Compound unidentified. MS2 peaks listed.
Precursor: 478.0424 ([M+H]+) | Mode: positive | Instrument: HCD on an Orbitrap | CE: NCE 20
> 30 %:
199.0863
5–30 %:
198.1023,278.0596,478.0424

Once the [M+H]+ adduct is accounted for, M = 478.0424 - 1.0073 = 477.0351 Da.
The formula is C20H20BrN3O4S (-1.4 ppm, RDBE 12).
What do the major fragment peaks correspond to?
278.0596 C12H12N3O3S+, loss of C8H9BrO
199.0863 C12H11N2O+, loss of C8H10BrNO3S
198.1023 C12H12N3+, loss of C8H9BrO4S
Substructures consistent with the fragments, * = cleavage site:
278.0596 *S(=O)(=O)NCCn1nc(-c2ccccc2)ccc1=O
199.0863 *CCn1nc(-c2ccccc2)ccc1=O
These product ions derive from CCOc1ccc(Br)cc1S(=O)(=O)NCCn1nc(-c2ccccc2)ccc1=O, molecular formula C20H20BrN3O4S.
